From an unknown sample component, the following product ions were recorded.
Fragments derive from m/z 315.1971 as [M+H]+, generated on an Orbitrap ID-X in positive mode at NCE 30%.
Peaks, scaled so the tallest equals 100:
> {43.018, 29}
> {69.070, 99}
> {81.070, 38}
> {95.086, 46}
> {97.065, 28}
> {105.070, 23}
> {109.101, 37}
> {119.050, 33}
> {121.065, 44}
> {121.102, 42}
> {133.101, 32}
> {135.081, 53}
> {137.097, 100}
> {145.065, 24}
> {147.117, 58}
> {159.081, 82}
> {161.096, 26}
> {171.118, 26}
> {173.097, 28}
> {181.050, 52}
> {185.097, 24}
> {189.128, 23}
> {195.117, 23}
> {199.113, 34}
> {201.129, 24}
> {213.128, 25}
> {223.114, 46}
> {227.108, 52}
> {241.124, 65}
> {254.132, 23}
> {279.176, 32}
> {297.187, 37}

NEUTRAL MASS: 314.1882
PRECURSOR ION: C20H27O3+
FRAGMENTS: 159.081 C11H11O+; 137.097 C9H13O+; 69.070 C5H9+
DIAGNOSTIC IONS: 69.070 = prenyl cation
FORMULA: C20H26O3
RDBE: 8
GROUPS: carboxylic acid, ketone
SMILES: CC(C=CC1=C(C)C(=O)CCC1(C)C)=CC=CC(C)=CC(=O)O
NAME: 4-Oxoretinoic acid
